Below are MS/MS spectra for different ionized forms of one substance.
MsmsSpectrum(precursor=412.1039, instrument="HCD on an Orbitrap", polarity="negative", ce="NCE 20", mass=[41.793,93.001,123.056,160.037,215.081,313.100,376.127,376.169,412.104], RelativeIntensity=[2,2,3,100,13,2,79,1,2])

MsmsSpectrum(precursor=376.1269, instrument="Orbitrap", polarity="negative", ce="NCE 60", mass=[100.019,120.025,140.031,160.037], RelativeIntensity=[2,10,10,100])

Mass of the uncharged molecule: 377.1345 from 412.1039 as [M+Cl]-, 377.1342 from 376.1269 as [M-H]-.
formula	C19H18F3N3O2
fragments	from the [M-H]- precursor, 160.037 C7H5F3N-; 140.031 C7H4F2N-; 120.025 C7H3FN-
smiles	O=C(NCC1CC(=O)N(c2ccccc2)C1)Nc1ccccc1C(F)(F)F
